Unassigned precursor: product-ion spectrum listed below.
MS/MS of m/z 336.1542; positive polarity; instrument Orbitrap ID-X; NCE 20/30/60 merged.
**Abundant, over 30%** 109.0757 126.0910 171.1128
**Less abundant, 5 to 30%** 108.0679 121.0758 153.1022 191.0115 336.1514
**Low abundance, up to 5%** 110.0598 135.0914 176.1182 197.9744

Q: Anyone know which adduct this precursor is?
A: [M+H]+
Q: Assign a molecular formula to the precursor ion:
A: C16H22N3O5+
Q: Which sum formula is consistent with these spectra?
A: C16H21N3O5
Q: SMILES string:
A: CC(C(=O)Nc1ccc2c(c1)OCO2)N1CCCC(O)(C(N)=O)C1
